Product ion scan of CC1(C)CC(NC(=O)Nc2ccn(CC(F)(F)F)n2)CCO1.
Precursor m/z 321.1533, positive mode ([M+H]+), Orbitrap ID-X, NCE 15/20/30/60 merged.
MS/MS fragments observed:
56.049 12 "C3H6N+", 67.054 7 "C5H7+", 69.070 15 "C5H9+", 74.060 8 "C3H8NO+", 95.085 25 "C7H11+", 172.032 7 "C6H4F2N3O+", 192.038 22 "C6H5F3N3O+", 209.064 100 "C6H8F3N4O+"
